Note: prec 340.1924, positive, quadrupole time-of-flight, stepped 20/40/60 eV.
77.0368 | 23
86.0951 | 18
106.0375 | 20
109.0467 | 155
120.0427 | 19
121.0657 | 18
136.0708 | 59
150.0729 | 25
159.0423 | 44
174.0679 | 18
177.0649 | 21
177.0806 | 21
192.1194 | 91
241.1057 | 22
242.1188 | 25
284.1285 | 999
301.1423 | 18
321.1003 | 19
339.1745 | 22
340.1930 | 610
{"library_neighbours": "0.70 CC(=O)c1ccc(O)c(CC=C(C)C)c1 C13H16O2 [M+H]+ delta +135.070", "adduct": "[M+Na]+", "neutral_mass": "317.2016", "formula": "C17H24FN5", "neutral_losses": "C4H8 (butene) to 284.1285", "smiles": "CC(C)(C)n1nnnc1CN(Cc1cccc(F)c1)C1CCC1"}
